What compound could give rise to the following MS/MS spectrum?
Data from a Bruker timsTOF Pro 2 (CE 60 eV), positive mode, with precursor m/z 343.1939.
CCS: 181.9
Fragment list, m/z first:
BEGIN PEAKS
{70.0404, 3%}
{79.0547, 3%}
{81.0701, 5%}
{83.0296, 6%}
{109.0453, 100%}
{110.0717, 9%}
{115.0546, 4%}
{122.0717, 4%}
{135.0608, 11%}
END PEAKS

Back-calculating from [M+H]+, 343.1939 - 1.0073 yields a neutral mass of 342.1866 Da.
Formula: C19H23FN4O, +3.0 ppm, RDBE 10 (one of 40 candidates at 10 ppm).
Fragment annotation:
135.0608 C9H8F+, loss of C10H16N4O
122.0717 C6H8N3+, loss of C13H16FNO
115.0546 C9H7+, loss of C10H17FN4O
110.0717 C5H8N3+, loss of C14H16FNO
109.0453 C7H6F+, loss of C12H18N4O; fluorobenzyl
81.0701 C6H9+, loss of C13H15FN4O
Here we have N-[(4-cyclopropyl-4H-1,2,4-triazol-3-yl)methyl]-1-(3-fluorophenyl)cyclohexane-1-carboxamide, C19H23FN4O, whose SMILES is O=C(NCc1nncn1C1CC1)C1(c2cccc(F)c2)CCCCC1.
